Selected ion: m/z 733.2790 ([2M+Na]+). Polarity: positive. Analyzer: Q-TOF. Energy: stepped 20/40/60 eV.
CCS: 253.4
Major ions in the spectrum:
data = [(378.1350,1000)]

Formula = C18H18FN5O2
